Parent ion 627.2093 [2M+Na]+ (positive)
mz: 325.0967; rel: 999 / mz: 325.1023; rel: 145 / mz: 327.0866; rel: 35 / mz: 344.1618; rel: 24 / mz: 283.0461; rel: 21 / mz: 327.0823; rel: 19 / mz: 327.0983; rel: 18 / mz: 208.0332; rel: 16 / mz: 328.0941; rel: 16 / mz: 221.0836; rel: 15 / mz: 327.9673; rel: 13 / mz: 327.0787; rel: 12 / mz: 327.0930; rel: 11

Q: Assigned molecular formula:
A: C16H18N2O2S
Q: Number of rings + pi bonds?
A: 9
Q: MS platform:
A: Bruker timsTOF Pro 2
Q: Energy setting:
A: 40 eV
Q: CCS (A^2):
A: 236.8
